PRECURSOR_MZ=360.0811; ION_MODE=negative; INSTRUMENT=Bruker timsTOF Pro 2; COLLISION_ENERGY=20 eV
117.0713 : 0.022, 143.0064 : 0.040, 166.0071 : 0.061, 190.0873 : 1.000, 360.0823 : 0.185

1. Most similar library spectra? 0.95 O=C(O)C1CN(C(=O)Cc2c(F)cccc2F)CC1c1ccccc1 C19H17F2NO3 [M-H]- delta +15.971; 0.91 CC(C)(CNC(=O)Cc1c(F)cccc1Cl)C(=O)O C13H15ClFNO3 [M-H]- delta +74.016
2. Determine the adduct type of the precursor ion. [M-H]-
3. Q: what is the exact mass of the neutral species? 361.0881
4. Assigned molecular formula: C19H17ClFNO3
5. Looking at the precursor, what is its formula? C19H16ClFNO3-
6. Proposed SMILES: O=C(O)C1CN(C(=O)Cc2c(F)cccc2Cl)CC1c1ccccc1
